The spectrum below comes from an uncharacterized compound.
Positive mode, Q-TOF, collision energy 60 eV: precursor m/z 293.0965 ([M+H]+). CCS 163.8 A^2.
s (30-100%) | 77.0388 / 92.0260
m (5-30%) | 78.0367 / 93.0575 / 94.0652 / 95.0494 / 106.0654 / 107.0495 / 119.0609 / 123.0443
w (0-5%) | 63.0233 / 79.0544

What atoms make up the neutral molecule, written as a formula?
C14H16N2O3S
Write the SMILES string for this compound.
COc1ccc(S(=O)(=O)NCCc2ccccn2)cc1
